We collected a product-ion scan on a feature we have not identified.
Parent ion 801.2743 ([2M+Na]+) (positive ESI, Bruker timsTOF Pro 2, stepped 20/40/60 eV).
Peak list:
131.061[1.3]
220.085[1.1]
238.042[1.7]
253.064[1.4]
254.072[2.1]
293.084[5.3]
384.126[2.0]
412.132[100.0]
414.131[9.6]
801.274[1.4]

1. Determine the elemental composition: C20H19N7S
2. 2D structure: C=CCn1c(SCc2nnnn2-c2ccccc2)nnc1-c1ccccc1C
